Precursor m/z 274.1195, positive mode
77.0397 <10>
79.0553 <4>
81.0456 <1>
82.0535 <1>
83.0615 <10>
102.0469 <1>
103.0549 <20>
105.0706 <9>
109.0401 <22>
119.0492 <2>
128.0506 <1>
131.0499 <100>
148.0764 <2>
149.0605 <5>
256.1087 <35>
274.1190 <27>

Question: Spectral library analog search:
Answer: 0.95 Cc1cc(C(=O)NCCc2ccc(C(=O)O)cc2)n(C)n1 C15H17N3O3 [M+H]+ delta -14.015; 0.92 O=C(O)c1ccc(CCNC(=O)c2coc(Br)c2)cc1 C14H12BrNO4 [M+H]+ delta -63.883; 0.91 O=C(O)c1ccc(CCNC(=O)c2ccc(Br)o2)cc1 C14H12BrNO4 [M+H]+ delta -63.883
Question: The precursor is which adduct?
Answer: [M+H]+
Question: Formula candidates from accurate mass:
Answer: C9H18F3N3OS (-0.2 ppm), C12H20NO4P (-2.8 ppm), C14H15N3O3 (+3.2 ppm), C10H19F3NO2P (+6.1 ppm), C9H21FNO5P (-7.0 ppm); 24 CHNOPSFCl formulas within 10 ppm
Question: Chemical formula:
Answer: C14H15N3O3
Question: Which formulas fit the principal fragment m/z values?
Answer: 256.1087 C14H14N3O2+; 131.0499 C9H7O+; 109.0401 C5H5N2O+; 103.0549 C8H7+; 77.0397 C6H5+
Question: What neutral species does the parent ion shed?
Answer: H2O (water) to 256.1087
Question: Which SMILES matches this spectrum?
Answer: Cn1nccc1C(=O)NCCc1ccc(C(=O)O)cc1
Question: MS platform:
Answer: Bruker timsTOF Pro 2
Question: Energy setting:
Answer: 20/40/60 eV combined
Question: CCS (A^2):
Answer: 162.7
